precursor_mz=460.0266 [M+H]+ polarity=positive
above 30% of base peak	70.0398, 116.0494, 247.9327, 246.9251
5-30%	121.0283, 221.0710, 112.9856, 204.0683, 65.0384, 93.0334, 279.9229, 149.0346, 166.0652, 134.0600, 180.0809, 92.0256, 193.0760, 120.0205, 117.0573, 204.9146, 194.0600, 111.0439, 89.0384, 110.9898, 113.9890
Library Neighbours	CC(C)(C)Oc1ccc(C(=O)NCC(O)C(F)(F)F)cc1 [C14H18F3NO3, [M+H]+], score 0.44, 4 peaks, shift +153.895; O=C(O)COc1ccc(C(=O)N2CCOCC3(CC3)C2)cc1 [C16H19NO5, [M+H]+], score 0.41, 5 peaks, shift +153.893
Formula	C18H14IN5O2
Groups	methoxy, nitrile, benzene ring
Smiles	COc1cc(C=Nn2cnnc2)cc(I)c1OCc1ccccc1C#N
Instrument	Orbitrap ID-X
Collision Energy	NCE 60
